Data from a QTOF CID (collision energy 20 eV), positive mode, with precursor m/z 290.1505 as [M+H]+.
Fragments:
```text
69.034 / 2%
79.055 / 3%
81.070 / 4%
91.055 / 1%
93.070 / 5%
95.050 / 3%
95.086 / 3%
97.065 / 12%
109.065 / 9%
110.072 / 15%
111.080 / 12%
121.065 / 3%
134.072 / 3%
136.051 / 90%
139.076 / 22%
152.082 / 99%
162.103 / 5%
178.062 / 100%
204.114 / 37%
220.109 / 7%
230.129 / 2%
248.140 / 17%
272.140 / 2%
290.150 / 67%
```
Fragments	248.140 C13H18N3O2+; 204.114 C11H14N3O+; 178.062 C8H8N3O2+; 152.082 C7H10N3O+; 139.076 C8H11O2+; 136.051 C6H6N3O+; 110.072 C5H8N3+; 97.065 C6H9O+
Formula	C15H19N3O3
Rdbe	8
Smiles	c1ccc(NC(C)=O)c(NC(=O)C2CCOC2C2CC2)n1
